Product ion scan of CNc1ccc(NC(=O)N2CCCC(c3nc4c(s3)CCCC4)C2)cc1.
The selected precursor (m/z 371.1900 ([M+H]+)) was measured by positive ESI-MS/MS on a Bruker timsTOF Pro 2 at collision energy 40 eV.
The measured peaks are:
121.0768:3 <C7H9N2+>; 152.0538:7 <C8H10NS+>; 154.0691:3 <C8H12NS+>; 166.0689:5 <C9H12NS+>; 194.1003:10 <C11H16NS+>; 204.0849:3 <C12H14NS+>; 206.1003:10 <C12H16NS+>; 220.0795:3 <C12H14NOS+>; 223.1272:7 <C12H19N2S+>; 232.0798:5 <C13H14NOS+>; 249.1065:100 <C13H17N2OS+>; 251.1044:8
CCS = 191.4
